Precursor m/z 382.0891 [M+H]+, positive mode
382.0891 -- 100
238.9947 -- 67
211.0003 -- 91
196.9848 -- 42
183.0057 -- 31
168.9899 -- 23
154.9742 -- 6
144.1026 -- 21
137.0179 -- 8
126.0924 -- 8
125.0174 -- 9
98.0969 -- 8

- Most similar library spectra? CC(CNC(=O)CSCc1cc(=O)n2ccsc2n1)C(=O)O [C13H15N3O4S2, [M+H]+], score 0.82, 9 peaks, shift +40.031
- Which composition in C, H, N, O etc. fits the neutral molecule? C16H19N3O4S2
- Mass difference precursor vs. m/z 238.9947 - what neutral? C7H13NO2
- Can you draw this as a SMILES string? C(SCC(=O)N1CC(C(=O)O)CCC1C)c1cc(=O)n2ccsc2n1
- Which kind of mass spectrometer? Bruker timsTOF Pro 2
- Energy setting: 20/40/60 eV combined
- Collision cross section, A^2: 188.7
